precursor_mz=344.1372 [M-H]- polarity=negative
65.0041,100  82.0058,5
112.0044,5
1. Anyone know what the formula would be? C16H19N5O4
2. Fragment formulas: 112.0044 C4H2NO3-, 65.0041 C4HO-
3. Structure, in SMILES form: Cc1cc(N2CCC(NC(=O)c3ccc([N+](=O)[O-])o3)CC2)nc(C)n1
4. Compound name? N-[1-(2,6-dimethylpyrimidin-4-yl)piperidin-4-yl]-5-nitrofuran-2-carboxamide
5. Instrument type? Bruker timsTOF Pro 2
6. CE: 60 eV
7. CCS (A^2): 192.4
